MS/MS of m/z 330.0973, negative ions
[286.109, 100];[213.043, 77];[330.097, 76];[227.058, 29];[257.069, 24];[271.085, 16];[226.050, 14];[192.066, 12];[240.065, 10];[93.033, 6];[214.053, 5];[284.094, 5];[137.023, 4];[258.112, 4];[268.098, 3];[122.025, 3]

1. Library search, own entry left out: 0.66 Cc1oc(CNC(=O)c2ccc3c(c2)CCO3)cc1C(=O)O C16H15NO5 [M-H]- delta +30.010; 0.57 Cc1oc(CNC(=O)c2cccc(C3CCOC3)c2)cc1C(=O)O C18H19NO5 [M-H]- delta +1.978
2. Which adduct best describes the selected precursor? [M-H]-
3. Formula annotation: C17H17NO6
4. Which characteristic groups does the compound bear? carboxylic acid; amide; benzene ring; furan
5. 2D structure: Cc1oc(CNC(=O)c2ccc3c(c2)OCCCO3)cc1C(=O)O
6. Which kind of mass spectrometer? Bruker timsTOF Pro 2
7. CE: 20/40/60 eV combined
8. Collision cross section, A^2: 192.3
